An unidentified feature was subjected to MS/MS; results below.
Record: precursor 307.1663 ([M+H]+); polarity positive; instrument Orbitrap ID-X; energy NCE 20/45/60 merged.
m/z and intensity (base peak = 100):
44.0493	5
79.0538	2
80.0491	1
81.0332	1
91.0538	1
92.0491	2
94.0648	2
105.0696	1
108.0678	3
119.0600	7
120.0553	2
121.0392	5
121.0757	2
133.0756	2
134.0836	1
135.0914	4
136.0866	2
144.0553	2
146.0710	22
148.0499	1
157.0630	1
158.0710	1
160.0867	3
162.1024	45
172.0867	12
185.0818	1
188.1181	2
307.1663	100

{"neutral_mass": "306.1593", "precursor_ion": "C17H19N6+", "fragments": "172.0867 C10H10N3+; 162.1024 C9H12N3+; 146.0710 C8H8N3+; 135.0914 C8H11N2+; 119.0600 C7H7N2+; 44.0493 C2H6N+", "formula": "C17H18N6", "rdbe": "12", "groups": "aniline nitrogen; nitrile; pyridine; piperazine", "smiles": "N#Cc1ccc(N2CCN(c3ccc(C4CC4)nn3)CC2)nc1"}
